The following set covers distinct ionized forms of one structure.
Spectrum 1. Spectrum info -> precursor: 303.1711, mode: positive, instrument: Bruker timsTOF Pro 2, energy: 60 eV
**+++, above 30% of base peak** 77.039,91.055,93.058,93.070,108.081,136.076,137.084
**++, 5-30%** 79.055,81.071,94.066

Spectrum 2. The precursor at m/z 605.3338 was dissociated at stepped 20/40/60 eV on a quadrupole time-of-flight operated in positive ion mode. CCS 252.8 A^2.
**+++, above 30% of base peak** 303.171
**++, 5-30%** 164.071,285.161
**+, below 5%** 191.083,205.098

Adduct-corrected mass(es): 302.1638 from 303.1711 as [M+H]+; 302.1633 from 605.3338 as [2M+H]+.
1. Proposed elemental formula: C17H22N2O3
2. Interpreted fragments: from the [M+H]+ precursor, 108.081 C7H10N+; 93.070 C7H9+; 93.058 C6H7N+; 91.055 C7H7+; 77.039 C6H5+
3. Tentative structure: CC(C)c1cc(C(=O)N2CC3CC4CC3C2C4O)cc(O)n1
